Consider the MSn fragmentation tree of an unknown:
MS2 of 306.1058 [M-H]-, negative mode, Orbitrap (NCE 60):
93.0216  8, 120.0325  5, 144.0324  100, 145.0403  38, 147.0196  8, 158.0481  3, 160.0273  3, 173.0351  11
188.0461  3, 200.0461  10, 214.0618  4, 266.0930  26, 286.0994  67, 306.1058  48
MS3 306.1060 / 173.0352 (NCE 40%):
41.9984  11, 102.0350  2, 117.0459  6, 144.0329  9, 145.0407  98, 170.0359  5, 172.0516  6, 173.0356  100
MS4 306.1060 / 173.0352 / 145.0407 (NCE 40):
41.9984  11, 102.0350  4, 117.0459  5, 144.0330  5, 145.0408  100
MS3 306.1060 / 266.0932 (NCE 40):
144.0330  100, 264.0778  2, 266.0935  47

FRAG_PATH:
C15H14F2N3O2-, minus C6H9F2N gives C9H5N2O2-, minus CO gives C8H5N2O-
C15H14F2N3O2-, minus F2H2 gives C15H12N3O2-
Question: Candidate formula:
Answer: C15H15F2N3O2
Question: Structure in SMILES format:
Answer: O=C(c1ccc2c(=O)[nH]cnc2c1)N1CCC(C(F)F)CC1
